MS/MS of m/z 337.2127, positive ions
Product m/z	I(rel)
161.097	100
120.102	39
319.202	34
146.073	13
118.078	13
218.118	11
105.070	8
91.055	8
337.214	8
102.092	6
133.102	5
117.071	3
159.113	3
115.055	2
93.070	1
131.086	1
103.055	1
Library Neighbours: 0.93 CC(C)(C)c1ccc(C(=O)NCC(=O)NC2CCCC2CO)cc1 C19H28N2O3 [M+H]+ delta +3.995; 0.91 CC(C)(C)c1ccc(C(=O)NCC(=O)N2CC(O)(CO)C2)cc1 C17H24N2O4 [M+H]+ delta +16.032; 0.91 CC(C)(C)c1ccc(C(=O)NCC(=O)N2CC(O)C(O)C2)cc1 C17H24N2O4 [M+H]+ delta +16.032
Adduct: [M+H]+
Formula: C18H28N2O4
Smiles: C(=O)(CNC(=O)c1ccc(C(C)(C)C)cc1)NCC(C)(CO)CO
Name: 2-[(4-tert-butylphenyl)formamido]-N-[3-hydroxy-2-(hydroxymethyl)-2-methylpropyl]acetamide
Instrument: Bruker timsTOF Pro 2
Collision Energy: 20/40/60 eV combined
Ccs: 193.4
